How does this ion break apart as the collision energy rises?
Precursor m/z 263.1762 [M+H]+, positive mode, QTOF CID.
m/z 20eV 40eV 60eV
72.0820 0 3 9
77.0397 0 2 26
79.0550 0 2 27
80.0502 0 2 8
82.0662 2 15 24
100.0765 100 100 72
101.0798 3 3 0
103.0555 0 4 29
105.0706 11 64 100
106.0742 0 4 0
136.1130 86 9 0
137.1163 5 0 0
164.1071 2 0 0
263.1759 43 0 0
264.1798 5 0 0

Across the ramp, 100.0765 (C5H10NO+) is the base peak at the low end and 105.0706 (C8H9+) at the high end.
fragments	136.1130 C9H14N+, 105.0706 C8H9+, 103.0555 C8H7+, 100.0765 C5H10NO+, 82.0662 C5H8N+, 79.0550 C6H7+, 77.0397 C6H5+
formula	C15H22N2O2
smiles	C1COC(C)C(C(=O)N(C)CCc2ccccc2)N1
